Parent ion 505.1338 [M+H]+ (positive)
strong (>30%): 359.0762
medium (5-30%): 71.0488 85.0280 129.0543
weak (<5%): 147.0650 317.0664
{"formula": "C24H24O12", "fragments": "359.0762 C18H15O8+; 129.0543 C6H9O3+; 85.0280 C4H5O2+; 71.0488 C4H7O+", "class": "Flavonoids / Flavonoid glycosides", "smiles": "COc1cc(O)c2c(=O)c(OC3OC(C)C(O)C(O)C3O)c(-c3ccc(O)cc3)oc2c1OC(C)=O", "instrument": "Orbitrap ID-X", "collision_energy": "NCE 20"}
